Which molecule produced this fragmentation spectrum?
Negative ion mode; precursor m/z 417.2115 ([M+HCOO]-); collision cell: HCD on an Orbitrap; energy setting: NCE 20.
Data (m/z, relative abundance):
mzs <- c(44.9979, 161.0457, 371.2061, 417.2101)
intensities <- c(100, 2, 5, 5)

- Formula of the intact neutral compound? C19H32O7
- Name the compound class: Lipids and lipid-like molecules > Prenol lipids
- Assigned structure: OC1C(OC2CC(C)C(C=CC(C)=O)C(C)(C)C2)OC(CO)C(O)C1O
- Known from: Alangium premnifolium
